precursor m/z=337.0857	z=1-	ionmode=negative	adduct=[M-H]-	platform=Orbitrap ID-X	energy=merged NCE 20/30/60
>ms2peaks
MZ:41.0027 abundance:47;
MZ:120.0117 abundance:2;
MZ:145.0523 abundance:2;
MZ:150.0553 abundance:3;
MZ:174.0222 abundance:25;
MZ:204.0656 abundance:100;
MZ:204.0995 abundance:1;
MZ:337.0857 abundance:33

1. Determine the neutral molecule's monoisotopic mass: 338.0936
2. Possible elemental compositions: C18H23ClS2 (0.0 ppm), C15H18N2O5S (-2.0 ppm), C16H19FN2OS2 (+2.0 ppm), C13H15ClF4N4 (+2.5 ppm); 47 CHNOPSFCl formulas within 5 ppm
3. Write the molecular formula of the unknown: C15H18N2O5S
4. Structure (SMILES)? COC(=O)c1ccc(NC(=O)C2CN(S(=O)(=O)C3CC3)C2)cc1
